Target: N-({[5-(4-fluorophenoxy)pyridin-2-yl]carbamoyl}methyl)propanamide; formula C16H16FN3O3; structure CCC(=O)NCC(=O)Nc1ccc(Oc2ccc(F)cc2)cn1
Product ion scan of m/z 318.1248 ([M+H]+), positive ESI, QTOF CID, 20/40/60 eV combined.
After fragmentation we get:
+++, over 30%: m/z 205.0786
++, 5 to 30%: m/z 318.1264 / 300.1158 / 262.0999 / 245.0735 / 217.0784 / 133.0460 / 94.0538
+, up to 5%: m/z 243.0941 / 188.0522 / 114.0560 / 86.0613
Collision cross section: 177.2
